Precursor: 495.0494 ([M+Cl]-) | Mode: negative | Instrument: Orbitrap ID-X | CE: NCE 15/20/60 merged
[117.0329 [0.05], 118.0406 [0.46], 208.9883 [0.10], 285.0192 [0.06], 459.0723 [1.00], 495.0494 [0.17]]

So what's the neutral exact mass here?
460.0817
Candidate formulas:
C16H16ClF3N8OS (-1.8 ppm), C21H15F3N4O3S (-3.7 ppm), C16H27Cl2F4O2PS (+3.8 ppm), C15H22FO13P (+3.9 ppm), C23H22Cl2N2O2S (+4.6 ppm); 218 CHNOPSFCl formulas within 5 ppm
What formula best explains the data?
C21H15F3N4O3S
Structural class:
Trifluoromethylbenzenes
Assigned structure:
O=C(NCc1ccc(S(=O)(=O)c2cccc(C(F)(F)F)c2)cc1)c1cnc2[nH]ncc2c1
